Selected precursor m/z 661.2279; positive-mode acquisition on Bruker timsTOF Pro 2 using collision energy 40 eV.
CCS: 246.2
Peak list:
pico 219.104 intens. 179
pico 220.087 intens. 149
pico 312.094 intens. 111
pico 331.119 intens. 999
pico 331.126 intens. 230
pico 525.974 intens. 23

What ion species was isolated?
[2M+H]+
Provide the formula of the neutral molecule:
C19H14N4O2
Identify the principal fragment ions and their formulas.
331.119 C19H15N4O2+
Tentative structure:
Cc1ccc(NC(=O)c2cccc(Oc3cnc(C#N)cn3)c2)cc1
